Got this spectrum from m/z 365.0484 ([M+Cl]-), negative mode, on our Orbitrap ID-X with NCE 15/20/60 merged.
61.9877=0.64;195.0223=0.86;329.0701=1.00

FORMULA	C15H14N4O3S
FRAGMENTS	329.0701 C15H13N4O3S-
SMILES	c1(CNC(=O)c2cc3c(=O)n(C)c(=O)n(C)c3s2)cccnc1
NAME	1,3-dimethyl-2,4-dioxo-N-(pyridin-3-ylmethyl)-1,2,3,4-tetrahydrothieno[2,3-d]pyrimidine-6-carboxamide
